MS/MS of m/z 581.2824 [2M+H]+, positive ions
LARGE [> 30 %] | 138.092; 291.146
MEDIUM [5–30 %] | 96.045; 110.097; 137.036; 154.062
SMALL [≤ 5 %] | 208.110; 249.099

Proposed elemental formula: C14H18N4O3
Please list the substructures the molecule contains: amide, lactam, methoxy, pyrimidine
Enter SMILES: COc1cnc(C(=O)NC2CC(=O)N(C3CC3C)C2)nc1
Which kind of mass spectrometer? Bruker timsTOF Pro 2
CE: stepped 20/40/60 eV
Collision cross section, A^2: 232.4
